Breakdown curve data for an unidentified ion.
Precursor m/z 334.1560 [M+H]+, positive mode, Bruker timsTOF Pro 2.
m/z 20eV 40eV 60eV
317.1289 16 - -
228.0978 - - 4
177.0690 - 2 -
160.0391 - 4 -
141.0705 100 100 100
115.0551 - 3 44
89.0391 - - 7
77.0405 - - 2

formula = C20H19N3O2
smiles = NC(=O)c1cccc(CNC(=O)NCc2ccc3ccccc3c2)c1
